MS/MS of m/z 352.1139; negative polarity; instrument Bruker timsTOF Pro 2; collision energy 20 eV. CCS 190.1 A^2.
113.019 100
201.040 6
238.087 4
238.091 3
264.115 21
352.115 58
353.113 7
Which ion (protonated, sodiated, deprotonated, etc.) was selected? [M-H]-
Candidate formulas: C10H19F4N3O6 (+0.5 ppm), C18H24ClNO2S (-1.3 ppm), C19H19N3O2S (+3.9 ppm), C14H20ClN7S (+6.3 ppm); 80 CHNOPSFCl formulas within 10 ppm
State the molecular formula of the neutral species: C19H19N3O2S
Which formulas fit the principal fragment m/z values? 238.087 C15H12NO2-; 113.019 C4H5N2S-
Rings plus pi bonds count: 12
SMILES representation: c1(NC(=O)C(C)Sc2nccn2C)ccc(Oc2ccccc2)cc1
